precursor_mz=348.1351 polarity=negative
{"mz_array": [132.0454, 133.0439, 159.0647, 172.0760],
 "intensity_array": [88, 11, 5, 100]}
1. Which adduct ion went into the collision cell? [M-H]-
2. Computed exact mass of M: 349.1426
3. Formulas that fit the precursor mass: C20H19N3O3 (-0.8 ppm), C13H24FN5OS2 (+5.0 ppm), C12H24ClN7OS (-8.0 ppm); 64 CHNOPSFCl formulas within 10 ppm
4. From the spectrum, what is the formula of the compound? C20H19N3O3
5. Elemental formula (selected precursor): C20H18N3O3-
6. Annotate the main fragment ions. 172.0760 C11H10NO-; 132.0454 C8H6NO-
7. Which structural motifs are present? amide; lactam; benzene ring; pyridine; furan
8. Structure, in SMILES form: Cc1ccc2oc(C(=O)NC(C)c3ccc4c(c3)CCC(=O)N4)cc2n1
9. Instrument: Bruker timsTOF Pro 2
10. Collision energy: 20 eV
11. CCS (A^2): 197.0
